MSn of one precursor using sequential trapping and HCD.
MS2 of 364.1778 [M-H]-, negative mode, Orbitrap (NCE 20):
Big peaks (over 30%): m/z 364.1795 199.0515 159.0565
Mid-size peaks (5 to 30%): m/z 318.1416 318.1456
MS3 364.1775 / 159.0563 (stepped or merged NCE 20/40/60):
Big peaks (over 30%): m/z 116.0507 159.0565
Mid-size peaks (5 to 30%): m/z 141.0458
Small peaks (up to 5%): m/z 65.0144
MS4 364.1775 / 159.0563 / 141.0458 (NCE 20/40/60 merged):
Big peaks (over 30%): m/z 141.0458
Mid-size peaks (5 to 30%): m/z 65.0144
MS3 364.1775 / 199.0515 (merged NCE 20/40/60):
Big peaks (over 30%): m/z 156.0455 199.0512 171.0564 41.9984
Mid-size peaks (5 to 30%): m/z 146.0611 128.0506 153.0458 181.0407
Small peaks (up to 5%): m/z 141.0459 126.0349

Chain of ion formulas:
C20H22N5O2-, minus C11H15N3O gives C9H7N2O-, minus H2O gives C9H5N2-
C20H22N5O2-, minus C9H15N3 gives C11H7N2O2-
1. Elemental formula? C20H23N5O2
2. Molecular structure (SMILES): C(=O)(Cn1cc(C(N)=O)c2ccccc21)N1CCCC(c2cc(C)[nH]n2)C1
